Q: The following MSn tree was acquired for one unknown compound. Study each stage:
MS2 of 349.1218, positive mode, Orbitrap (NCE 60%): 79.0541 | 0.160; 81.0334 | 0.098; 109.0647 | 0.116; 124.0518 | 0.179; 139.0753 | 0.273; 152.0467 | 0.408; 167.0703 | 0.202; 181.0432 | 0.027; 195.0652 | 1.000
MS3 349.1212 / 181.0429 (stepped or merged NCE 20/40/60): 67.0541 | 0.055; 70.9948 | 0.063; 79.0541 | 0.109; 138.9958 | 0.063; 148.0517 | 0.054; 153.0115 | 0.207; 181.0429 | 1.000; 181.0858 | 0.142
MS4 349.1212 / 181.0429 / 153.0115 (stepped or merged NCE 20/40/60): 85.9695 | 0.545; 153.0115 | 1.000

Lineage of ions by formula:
C17H21N2O4S+, minus C9H12O3 gives C8H9N2OS+, minus C2H4 gives C6H5N2OS+
{"adduct": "[M+H]+", "formula": "C17H20N2O4S", "smiles": "C(=O)(Nc1nc2c(s1)CCCC2)c1cc(OC)c(OC)c(OC)c1"}
